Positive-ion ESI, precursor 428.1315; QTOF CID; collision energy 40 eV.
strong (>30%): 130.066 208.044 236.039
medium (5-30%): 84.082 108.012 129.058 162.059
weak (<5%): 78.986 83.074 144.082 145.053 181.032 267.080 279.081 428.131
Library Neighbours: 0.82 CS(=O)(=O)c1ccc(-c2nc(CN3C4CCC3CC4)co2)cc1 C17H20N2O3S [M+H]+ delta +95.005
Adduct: [M+H]+
Neutral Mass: 427.1236
Formula: C18H25N3O5S2
Fragments: 236.039 C11H10NO3S+, 208.044 C10H10NO2S+, 130.066 C9H8N+
Name: 1-methanesulfonyl-N-{[2-(4-methanesulfonylphenyl)-1,3-oxazol-4-yl]methyl}-N-methylpiperidin-4-amine
Smiles: CN(Cc1coc(-c2ccc(S(C)(=O)=O)cc2)n1)C1CCN(S(C)(=O)=O)CC1
